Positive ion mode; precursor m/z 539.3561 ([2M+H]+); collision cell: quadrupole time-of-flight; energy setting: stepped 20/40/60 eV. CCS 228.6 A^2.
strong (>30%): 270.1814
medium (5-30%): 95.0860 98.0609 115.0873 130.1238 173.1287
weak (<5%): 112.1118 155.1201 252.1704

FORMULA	C13H23N3O3
PRECURSOR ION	C26H47N6O6+
GROUPS	lactam, urea
SMILES	CN1CC(NC(=O)NCC2CCC(C)(C)O2)CC1=O
